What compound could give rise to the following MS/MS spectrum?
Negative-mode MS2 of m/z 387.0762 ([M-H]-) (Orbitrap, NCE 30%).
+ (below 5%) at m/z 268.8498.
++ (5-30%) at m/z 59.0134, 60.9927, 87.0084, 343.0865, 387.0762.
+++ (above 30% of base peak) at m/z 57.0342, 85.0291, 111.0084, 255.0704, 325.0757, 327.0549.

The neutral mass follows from [M-H]- as 387.0762 + 1.0073 = 388.0835 Da.
94 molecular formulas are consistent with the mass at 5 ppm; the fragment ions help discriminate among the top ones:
C13H21FO10S -1.2 ppm, 99%
C17H16N4O5S -1.7 ppm, 99%
C11H15F3N4O8 -1.9 ppm, 99%
C18H22Cl2O5 -2.5 ppm, 99%
Coverage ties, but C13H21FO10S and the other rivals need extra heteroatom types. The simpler C18H22Cl2O5 is right (-2.5 ppm; RDBE 7).
Explained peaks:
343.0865 C17H21Cl2O3-, loss of carbon dioxide (CO2)
327.0549 C16H17Cl2O3-, loss of acetic acid (C2H4O2)
325.0757 C17H19Cl2O2-, loss of CH2O3
255.0704 C14H17Cl2-, loss of C4H4O5
111.0084 C5H3O3-, loss of C13H18Cl2O2
87.0084 C3H3O3-, loss of C15H18Cl2O2
85.0291 C4H5O2-, loss of C14H16Cl2O3
59.0134 C2H3O2-, loss of C16H18Cl2O3; acetate or sugar cross-ring ion
57.0342 C3H5O-, loss of C15H16Cl2O4
These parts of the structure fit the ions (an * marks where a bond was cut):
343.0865 *CC1(O)CC(CCCCCCc2ccc(Cl)cc2Cl)OC1=O
327.0549 *C1(O)CC(CCCCCCc2ccc(Cl)cc2Cl)OC1=O
325.0757 *CC1(*)CC(CCCCCCc2ccc(Cl)cc2Cl)OC1=O
255.0704 *CC(*)CCCCCCc1ccc(Cl)cc1Cl
Identified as O=C(O)CC1(O)CC(CCCCCCc2ccc(Cl)cc2Cl)OC1=O (molecular formula C18H22Cl2O5).
